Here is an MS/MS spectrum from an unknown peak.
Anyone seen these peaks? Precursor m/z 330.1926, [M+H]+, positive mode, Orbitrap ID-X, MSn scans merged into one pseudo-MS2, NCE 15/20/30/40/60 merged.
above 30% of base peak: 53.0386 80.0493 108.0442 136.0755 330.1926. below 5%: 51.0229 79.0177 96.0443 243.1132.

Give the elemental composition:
C17H23N5O2
Functional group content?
amide, tertiary amine, pyridine, pyrrolidine, pyrazole
Deduced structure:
CCOc1ccc(CN2CCC(NC(=O)c3ccnn3C)C2)cn1
